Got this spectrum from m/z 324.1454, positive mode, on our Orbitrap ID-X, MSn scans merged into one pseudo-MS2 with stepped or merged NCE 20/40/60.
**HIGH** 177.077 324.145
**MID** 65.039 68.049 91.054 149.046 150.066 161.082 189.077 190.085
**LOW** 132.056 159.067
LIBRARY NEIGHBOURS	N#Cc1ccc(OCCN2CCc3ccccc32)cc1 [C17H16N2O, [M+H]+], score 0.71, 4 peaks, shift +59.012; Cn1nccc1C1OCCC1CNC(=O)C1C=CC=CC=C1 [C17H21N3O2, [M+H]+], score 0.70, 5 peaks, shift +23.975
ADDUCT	[M+H]+
FORMULA	C17H17N5O2
FRAGMENTS	190.085 C9H10N4O+, 189.077 C9H9N4O+, 177.077 C8H9N4O+, 161.082 C8H9N4+, 159.067 C8H7N4+, 149.046 C6H5N4O+, 91.054 C7H7+
SMILES	O=C(Cn1cnc2nc3n(c2c1=O)CCC3)NCc1ccccc1
